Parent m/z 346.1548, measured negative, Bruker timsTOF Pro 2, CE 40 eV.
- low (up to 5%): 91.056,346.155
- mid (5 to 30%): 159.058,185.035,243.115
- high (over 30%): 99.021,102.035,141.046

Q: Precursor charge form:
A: [M-H]-
Q: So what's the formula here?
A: C21H21N3O2
Q: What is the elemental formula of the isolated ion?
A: C21H20N3O2-
Q: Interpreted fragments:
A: 243.115 C14H15N2O2-, 185.035 C10H5N2O2-, 141.046 C9H5N2-, 102.035 C7H4N-, 99.021 C3H3N2O2-
Q: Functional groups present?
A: amide; nitrile; benzene ring; pyrrolidine
Q: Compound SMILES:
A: N#Cc1ccc(C(=O)NCC(=O)N2CCCC2Cc2ccccc2)cc1
Q: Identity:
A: N-[2-(2-benzylpyrrolidin-1-yl)-2-oxoethyl]-4-cyanobenzamide
